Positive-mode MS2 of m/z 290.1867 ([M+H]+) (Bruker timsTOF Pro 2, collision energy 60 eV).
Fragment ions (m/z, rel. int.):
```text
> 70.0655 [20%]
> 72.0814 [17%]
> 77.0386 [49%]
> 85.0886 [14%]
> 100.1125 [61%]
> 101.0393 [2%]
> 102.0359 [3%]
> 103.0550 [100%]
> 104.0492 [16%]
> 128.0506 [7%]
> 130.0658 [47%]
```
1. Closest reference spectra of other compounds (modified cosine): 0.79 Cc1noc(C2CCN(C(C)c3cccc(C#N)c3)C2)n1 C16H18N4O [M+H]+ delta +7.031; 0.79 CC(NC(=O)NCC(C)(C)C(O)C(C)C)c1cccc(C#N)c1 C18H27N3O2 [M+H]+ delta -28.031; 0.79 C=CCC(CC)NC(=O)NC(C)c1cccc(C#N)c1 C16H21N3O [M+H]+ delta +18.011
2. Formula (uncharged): C16H23N3O2
3. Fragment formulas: 130.0658 C9H8N+; 104.0492 C7H6N+; 103.0550 C8H7+; 100.1125 C6H14N+; 85.0886 C5H11N+; 77.0386 C6H5+; 72.0814 C4H10N+; 70.0655 C4H8N+
4. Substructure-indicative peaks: 77.0386 = phenyl
5. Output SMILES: CCN(CC(C)(C)O)C(=O)NC(C)c1cccc(C#N)c1
